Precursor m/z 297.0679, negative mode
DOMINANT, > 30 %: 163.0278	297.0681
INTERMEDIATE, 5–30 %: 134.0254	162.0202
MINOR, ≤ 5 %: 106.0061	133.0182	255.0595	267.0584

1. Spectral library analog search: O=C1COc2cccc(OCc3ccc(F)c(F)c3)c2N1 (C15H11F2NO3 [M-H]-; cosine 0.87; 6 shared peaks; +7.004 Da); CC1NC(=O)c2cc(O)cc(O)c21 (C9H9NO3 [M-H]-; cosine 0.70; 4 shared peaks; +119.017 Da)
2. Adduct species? [M-H]-
3. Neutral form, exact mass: 298.0754
4. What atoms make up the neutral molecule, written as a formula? C16H11FN2O3
5. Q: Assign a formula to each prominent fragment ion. 163.0278 C8H5NO3-, 162.0202 C8H4NO3-
6. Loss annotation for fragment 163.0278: C8H5FN
7. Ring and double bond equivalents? 12
8. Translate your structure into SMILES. N#Cc1cc(COc2cccc3c2NC(=O)CO3)ccc1F
9. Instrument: Bruker timsTOF Pro 2
10. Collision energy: 20 eV
11. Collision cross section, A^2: 165.3
